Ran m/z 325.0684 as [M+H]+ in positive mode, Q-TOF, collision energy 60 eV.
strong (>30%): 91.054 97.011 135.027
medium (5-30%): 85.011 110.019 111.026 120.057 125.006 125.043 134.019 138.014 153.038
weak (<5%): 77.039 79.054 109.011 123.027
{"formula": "C14H16N2O3S2", "smiles": "COC(=O)Cc1csc(NC(=O)c2sccc2C(C)C)n1"}
